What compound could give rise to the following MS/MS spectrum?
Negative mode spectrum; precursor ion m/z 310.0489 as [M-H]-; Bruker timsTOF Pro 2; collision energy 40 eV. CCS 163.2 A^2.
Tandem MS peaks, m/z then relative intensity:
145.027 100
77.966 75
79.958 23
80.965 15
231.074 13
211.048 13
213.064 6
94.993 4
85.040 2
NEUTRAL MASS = 311.0551
FRAGMENTS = 231.074 C10H10F3N2O-, 211.048 C10H6F3N2-, 145.027 C7H4F3-, 79.958 O3S-, 77.966 NO2S-
FORMULA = C10H12F3N3O3S
GROUPS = amide; sulfonamide; benzene ring; trifluoromethyl
SMILES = NS(=O)(=O)NCCNC(=O)c1ccc(C(F)(F)F)cc1
